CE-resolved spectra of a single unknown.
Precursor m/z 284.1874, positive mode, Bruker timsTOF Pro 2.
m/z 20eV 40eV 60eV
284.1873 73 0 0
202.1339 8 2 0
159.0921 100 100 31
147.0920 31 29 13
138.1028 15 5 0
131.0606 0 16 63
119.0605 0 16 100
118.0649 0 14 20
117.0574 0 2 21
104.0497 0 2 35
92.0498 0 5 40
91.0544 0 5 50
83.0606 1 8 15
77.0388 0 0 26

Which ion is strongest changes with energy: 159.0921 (C10H11N2+) at the low end, 119.0605 (C7H7N2+) at the high end.
Adduct: [M+H]+
Formula: C16H21N5
Name: [(1-ethyl-1H-1,3-benzodiazol-2-yl)methyl][2-(4-methyl-1H-pyrazol-1-yl)ethyl]amine
Smiles: CCn1c(CNCCn2cc(C)cn2)nc2ccccc21
